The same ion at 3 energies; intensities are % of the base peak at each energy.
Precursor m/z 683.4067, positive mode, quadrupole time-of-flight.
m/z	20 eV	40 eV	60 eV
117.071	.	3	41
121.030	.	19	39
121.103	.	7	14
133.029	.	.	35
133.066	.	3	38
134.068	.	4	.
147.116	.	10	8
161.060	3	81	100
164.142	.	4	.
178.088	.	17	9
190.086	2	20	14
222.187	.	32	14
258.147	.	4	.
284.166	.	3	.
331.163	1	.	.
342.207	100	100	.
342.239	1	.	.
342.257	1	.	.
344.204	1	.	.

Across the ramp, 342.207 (C21H28NO3+) is the base peak at the low end and 161.060 (C10H9O2+) at the high end.
Adduct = [2M+H]+
Fragments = 342.207 C21H28NO3+, 190.086 C11H12NO2+, 178.088 C10H12NO2+, 161.060 C10H9O2+, 133.066 C9H9O+, 133.029 C8H5O2+, 121.103 C9H13+, 121.030 C7H5O2+
Formula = C21H27NO3
Smiles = c1ccc(C(=O)N2CC3(CCC3)C2C2CCOCC2)c(OC2CC2)c1
Name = 2-(2-cyclopropoxybenzoyl)-1-(oxan-4-yl)-2-azaspiro[3.3]heptane
